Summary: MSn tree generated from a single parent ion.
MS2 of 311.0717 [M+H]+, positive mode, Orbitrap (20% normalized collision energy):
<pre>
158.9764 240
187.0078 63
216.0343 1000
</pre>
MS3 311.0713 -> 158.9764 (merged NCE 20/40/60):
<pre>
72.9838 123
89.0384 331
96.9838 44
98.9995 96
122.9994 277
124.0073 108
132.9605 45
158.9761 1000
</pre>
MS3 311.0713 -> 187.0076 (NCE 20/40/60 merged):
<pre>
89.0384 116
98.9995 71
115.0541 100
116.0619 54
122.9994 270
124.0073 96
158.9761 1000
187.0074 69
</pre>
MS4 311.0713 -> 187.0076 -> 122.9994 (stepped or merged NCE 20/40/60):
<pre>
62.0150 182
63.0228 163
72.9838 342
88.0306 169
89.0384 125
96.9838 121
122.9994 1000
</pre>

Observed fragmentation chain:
C15H17Cl2N2O+ -(C8H12N2O)-> C7H5Cl2+
C15H17Cl2N2O+ -(C6H8N2O)-> C9H9Cl2+ -(C2H5Cl)-> C7H4Cl+
So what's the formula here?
C15H16Cl2N2O
Enter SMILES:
c1(Cl)cc(CNCC(C)Oc2ccccn2)ccc1Cl
